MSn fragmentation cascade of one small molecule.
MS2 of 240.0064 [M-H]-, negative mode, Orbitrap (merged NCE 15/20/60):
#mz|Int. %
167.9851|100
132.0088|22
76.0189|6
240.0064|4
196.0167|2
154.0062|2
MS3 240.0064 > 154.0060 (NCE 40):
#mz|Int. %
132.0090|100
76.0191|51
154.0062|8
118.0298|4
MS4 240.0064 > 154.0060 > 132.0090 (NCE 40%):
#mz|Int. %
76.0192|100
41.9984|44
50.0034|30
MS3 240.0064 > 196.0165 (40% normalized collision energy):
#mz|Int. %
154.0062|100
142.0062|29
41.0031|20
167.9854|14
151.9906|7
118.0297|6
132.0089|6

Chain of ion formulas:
C10H7ClNO4- -(C3H2O3)-> C7H5ClNO-
C10H7ClNO4- -(CO2)-> C9H7ClNO2-
Give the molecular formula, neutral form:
C10H8ClNO4
Suggested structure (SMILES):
O=C(O)CCn1c(=O)oc2cc(Cl)ccc21
